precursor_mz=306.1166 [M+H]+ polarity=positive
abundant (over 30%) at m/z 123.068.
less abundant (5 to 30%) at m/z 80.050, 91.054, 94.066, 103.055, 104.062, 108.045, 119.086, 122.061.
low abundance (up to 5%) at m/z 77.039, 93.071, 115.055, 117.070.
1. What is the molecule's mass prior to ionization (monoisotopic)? 305.1086
2. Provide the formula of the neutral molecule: C16H19NO3S
3. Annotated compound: 4-{[(2,5-dimethylphenyl)methanesulfonyl]methyl}-1-methyl-1,2-dihydropyridin-2-one
4. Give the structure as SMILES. S(=O)(=O)(Cc1ccn(C)c(=O)c1)Cc1cc(C)ccc1C
5. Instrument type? Bruker timsTOF Pro 2
6. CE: 60 eV
7. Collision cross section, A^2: 171.8
